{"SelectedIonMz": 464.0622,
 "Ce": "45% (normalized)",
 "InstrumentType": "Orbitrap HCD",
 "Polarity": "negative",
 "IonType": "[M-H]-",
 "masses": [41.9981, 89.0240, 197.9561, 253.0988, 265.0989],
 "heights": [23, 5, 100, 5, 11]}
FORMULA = C23H20BrN3O3
FRAGMENTS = 265.0989 C16H13N2O2-, 197.9561 C7H5BrNO-, 41.9981 CNO-
GROUPS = amide, benzene ring, pyridine, aryl bromide
SMILES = O=C(NCc1ccc(NC(=O)c2cc3c([nH]c2=O)CCC3)cc1)c1ccc(Br)cc1
